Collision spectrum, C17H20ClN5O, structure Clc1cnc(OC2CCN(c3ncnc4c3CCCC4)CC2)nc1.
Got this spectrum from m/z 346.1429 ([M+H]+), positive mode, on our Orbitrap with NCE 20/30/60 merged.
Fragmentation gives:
**s 30-100%** 162.102, 216.149, 346.142
**m 5-30%** 70.065, 188.118, 193.145
**w 0-5%** 106.065, 147.079, 219.124
